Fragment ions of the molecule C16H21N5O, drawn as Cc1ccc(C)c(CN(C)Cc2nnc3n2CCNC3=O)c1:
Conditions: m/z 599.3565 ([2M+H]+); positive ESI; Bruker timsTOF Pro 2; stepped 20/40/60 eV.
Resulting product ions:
High, >30%: 119.0858	162.1279	300.1800. Mid, 5-30%: 120.0809	213.1022. Low, <5%: 257.1407.
CCS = 236.0
